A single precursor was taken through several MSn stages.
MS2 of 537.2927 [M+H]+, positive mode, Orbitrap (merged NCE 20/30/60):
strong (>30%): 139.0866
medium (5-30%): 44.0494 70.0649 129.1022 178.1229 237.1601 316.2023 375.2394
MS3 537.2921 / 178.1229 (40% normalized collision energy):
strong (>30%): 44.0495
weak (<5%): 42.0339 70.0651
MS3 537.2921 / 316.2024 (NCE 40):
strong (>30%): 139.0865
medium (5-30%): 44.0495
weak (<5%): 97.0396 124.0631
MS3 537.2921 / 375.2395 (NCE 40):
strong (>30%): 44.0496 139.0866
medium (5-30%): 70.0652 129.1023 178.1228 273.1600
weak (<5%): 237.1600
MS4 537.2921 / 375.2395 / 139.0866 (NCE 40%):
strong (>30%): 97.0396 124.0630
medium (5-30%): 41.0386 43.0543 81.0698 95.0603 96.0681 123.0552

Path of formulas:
C26H41N4O8+, minus C15H25N3O7 gives C11H16NO+
C26H41N4O8+, minus C8H15NO6 gives C18H26N3O2+
C26H41N4O8+, minus C6H10O5 gives C20H31N4O3+, minus C13H20N2O2 gives C7H11N2O+
1. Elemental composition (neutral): C26H40N4O8
2. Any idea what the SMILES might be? Cc1cc(OCCCNCCC(N)=O)ccc1Cc1c(OC2OC(CO)C(O)C(O)C2O)n[nH]c1C(C)C
